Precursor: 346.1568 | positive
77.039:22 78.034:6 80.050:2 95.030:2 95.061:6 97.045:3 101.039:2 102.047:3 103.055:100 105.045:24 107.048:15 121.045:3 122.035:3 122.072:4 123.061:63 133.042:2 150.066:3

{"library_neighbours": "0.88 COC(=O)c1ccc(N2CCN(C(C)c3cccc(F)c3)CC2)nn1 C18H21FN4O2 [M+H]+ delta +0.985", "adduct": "[M+H]+", "formula": "C18H20FN3O3", "fragments": "123.061 C8H8F+, 105.045 C6H5N2+, 103.055 C8H7+", "groups": "ester; amide; benzene ring; pyrazole; aryl fluoride", "smiles": "CCOC(=O)c1[nH]nc(NC(=O)C(C)c2cccc(F)c2)c1C1CC1", "instrument": "Bruker timsTOF Pro 2", "collision_energy": "60 eV", "ccs": "181.1"}
